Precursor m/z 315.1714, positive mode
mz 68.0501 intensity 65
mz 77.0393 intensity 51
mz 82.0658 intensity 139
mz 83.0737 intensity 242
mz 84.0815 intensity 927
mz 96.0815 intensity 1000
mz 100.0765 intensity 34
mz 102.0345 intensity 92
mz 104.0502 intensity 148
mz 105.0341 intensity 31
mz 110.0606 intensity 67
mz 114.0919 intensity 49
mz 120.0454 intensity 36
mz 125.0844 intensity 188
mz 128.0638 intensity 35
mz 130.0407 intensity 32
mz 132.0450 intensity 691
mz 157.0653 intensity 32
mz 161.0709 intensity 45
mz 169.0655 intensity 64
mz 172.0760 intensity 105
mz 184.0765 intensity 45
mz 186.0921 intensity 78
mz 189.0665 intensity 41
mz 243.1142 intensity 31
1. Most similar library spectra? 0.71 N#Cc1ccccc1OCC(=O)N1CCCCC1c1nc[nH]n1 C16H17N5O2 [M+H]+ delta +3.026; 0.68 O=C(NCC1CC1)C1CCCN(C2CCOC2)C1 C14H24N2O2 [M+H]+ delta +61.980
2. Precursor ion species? [M+H]+
3. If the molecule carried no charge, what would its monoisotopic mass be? 314.1630
4. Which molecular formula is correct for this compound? C18H22N2O3
5. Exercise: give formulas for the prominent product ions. 132.0450 C8H6NO+; 96.0815 C6H10N+; 84.0815 C5H10N+
6. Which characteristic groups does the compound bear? amide, nitrile, benzene ring, piperidine
7. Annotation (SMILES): N#Cc1ccccc1OCC(=O)N1CCCC(OCC2CC2)C1
8. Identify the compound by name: 2-{2-[3-(cyclopropylmethoxy)piperidin-1-yl]-2-oxoethoxy}benzonitrile
9. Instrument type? Bruker timsTOF Pro 2
10. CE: 40 eV
11. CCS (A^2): 174.0
